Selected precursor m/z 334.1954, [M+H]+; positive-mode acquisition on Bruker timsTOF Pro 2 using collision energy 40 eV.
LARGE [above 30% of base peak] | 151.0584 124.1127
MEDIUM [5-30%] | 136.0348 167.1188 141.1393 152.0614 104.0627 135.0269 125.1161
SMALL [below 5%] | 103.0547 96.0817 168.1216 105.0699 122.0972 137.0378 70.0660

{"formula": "C18H27N3OS", "smiles": "CSc1ccc(C(C)NC(=O)NC2CCN3CCCC3C2)cc1"}
